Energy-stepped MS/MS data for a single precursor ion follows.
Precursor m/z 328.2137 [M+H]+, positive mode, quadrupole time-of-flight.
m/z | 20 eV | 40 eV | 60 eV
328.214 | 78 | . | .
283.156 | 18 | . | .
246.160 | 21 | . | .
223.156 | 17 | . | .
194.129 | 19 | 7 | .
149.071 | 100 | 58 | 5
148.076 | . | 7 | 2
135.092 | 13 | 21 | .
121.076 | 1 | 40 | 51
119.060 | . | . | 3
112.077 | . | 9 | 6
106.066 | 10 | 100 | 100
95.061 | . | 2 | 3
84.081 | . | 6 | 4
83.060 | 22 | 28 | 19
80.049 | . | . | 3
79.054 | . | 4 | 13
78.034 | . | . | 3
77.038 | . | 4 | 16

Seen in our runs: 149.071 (C8H9N2O+) tops the low-energy scan, 106.066 (C7H8N+) tops the high-energy scan.
Q: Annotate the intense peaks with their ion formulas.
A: 283.156 C16H19N4O+; 246.160 C14H20N3O+; 223.156 C11H19N4O+; 194.129 C10H16N3O+; 149.071 C8H9N2O+; 135.092 C8H11N2+; 121.076 C7H9N2+; 106.066 C7H8N+
Q: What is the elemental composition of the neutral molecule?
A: C18H25N5O
Q: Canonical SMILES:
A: CCN1C(=O)CC(CNCc2cnccc2C)C1c1nccn1C
